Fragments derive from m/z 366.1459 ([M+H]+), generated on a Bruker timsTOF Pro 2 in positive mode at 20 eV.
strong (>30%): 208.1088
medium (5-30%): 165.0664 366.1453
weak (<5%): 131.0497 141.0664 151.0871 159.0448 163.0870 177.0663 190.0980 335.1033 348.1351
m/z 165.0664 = C8H9N2O2+
Write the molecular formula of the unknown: C20H19N3O4
What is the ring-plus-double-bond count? 13
Functional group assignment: amide; benzene ring; pyrrolidine; furan
Annotation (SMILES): CNC(=O)c1ncoc1C1C2CC1N(C(=O)Cc1cc3ccccc3o1)C2
